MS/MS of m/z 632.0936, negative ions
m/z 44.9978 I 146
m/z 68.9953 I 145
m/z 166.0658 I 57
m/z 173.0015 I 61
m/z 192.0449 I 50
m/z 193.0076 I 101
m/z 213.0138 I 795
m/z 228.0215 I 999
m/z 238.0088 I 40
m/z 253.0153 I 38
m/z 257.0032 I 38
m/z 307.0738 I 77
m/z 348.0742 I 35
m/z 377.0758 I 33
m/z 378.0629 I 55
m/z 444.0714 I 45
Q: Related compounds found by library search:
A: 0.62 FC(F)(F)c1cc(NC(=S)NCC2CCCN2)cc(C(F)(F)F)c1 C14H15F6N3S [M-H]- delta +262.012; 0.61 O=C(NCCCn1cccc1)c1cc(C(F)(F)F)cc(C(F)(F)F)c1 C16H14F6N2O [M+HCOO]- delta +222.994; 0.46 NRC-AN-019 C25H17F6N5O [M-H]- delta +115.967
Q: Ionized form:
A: [M+HCOO]-
Q: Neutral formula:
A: C28H16ClF6N5O
Q: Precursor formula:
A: C29H17ClF6N5O3-
Q: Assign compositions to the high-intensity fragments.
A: 166.0658 C12H8N-, 68.9953 CF3-
Q: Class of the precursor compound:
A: Carbonyl compounds
Q: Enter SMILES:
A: O=C(c1ccccc1Cl)c1cccnc1-c1nnn(Cc2cc(C(F)(F)F)cc(C(F)(F)F)c2)c1-c1ccncc1
Q: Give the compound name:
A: Tradipitant
Q: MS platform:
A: Orbitrap ID-X
Q: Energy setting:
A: 60% (normalized)
